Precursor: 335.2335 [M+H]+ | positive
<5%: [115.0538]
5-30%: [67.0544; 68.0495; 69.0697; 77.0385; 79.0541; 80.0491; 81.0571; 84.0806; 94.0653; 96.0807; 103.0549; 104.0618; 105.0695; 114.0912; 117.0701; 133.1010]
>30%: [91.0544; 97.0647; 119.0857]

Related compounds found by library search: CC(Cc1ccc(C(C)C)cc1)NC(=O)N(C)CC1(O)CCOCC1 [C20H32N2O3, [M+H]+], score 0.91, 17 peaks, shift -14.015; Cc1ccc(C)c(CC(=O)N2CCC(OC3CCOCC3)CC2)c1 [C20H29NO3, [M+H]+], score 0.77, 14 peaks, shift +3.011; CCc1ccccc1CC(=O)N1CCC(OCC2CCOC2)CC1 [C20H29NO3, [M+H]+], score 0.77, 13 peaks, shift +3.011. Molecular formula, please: C19H30N2O3. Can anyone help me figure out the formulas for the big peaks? 119.0857 C9H11+; 97.0647 C6H9O+; 91.0544 C7H7+; 79.0541 C6H7+; 77.0385 C6H5+. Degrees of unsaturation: 6. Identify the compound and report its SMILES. CCc1ccc(C(C)(C)CNC(=O)NCC2(O)CCOCC2)cc1. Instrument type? Bruker timsTOF Pro 2. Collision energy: 60 eV. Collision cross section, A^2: 179.7.
